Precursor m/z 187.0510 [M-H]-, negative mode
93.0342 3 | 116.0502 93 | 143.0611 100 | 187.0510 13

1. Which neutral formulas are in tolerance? C10H8N2O2 (-1.6 ppm), C7H12ClF3 (+1.7 ppm), C5H9ClN6 (+2.9 ppm)
2. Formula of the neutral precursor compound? C10H8N2O2
3. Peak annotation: 143.0611 C9H7N2-
4. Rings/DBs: 8
5. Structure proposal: O=C(O)c1ccccc1-c1cn[nH]c1
6. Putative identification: 2-(1H-pyrazol-4-yl)benzoic acid
7. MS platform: Orbitrap ID-X
8. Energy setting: 20% (normalized)
